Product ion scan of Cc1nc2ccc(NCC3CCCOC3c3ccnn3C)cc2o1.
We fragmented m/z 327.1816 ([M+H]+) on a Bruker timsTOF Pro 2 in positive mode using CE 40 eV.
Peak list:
#m/e  Relative  Annotation
91.057  10
95.060  100  C5H7N2+
96.069  12  C5H8N2+
108.081  24
118.065  22  C8H8N+
120.081  9  C8H10N+
121.076  37  C7H9N2+
135.092  39  C8H11N2+
136.100  35  C8H12N2+
137.071  17  C7H9N2O+
145.075  10  C9H9N2+
146.060  11  C9H8NO+
146.084  14  C9H10N2+
147.092  12  C9H11N2+
148.064  21  C8H8N2O+
149.071  13  C8H9N2O+
149.108  13  C9H13N2+
161.071  19  C9H9N2O+
179.119  41  C10H15N2O+
187.087  53  C11H11N2O+
